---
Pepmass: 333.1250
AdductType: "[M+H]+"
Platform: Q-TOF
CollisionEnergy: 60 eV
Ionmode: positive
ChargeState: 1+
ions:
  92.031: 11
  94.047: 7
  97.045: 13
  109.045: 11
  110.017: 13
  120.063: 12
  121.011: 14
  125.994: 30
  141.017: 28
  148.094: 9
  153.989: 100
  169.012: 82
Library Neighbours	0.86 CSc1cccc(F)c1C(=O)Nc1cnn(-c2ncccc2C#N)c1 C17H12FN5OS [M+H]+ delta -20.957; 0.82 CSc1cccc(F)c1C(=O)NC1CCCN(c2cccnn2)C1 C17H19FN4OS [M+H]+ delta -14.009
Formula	C15H19F3N2OS
Groups	amide, tertiary amine, thioether, benzene ring, piperidine, aryl fluoride
Smiles	CSc1cccc(F)c1C(=O)NC1CCN(CC(F)F)CC1
